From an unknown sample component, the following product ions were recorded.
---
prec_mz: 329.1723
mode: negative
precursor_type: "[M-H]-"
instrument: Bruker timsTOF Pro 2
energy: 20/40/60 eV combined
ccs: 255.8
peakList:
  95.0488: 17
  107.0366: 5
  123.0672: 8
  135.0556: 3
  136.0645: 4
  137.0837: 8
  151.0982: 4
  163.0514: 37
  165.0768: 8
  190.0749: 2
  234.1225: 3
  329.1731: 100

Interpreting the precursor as [M-H]- gives M = 329.1723 + 1.0073, i.e. 330.1796 Da.
Elemental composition C16H22N6O2 (-2.6 ppm, RDBE 9), picked from 34 formulas within 10 ppm.
With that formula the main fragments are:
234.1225 C12H16N3O2-, loss of C4H5N3
165.0768 C7H9N4O-, loss of C9H12N2O
163.0514 C8H7N2O2-, loss of C8H14N4
151.0982 C7H11N4-, loss of C9H10N2O2
137.0837 C6H9N4-, loss of C10H12N2O2
135.0556 C7H7N2O-, loss of C9H14N4O
123.0672 C5H7N4-, loss of C11H14N2O2
107.0366 C4H3N4-, loss of C12H18N2O2
Candidate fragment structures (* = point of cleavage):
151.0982 *C1Cn2c(C)nnc2CN1C
123.0672 *N(C)Cc1nnc(C)n1*
Note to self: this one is CCc1nc(OC)ccc1NC(=O)C1Cn2c(C)nnc2CN1C, C16H22N6O2.
